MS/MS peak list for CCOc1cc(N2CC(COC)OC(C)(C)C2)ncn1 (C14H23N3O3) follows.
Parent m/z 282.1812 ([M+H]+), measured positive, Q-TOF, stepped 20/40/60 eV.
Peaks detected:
strong (>30%): 254.1509 [C12H20N3O3+] 282.1827 [C14H24N3O3+]
medium (5-30%): 124.0513 [C5H6N3O+] 178.0983 [C9H12N3O+]
weak (<5%): 79.0300 [C4H3N2+] 122.0605 [C7H8NO+] 136.0510 [C6H6N3O+] 150.0672 [C7H8N3O+] 162.0674 [C8H8N3O+] 182.0929 [C8H12N3O2+] 204.1137 [C11H14N3O+] 222.1246 [C11H16N3O2+] 236.1396 [C12H18N3O2+]
Collision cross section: 169.0
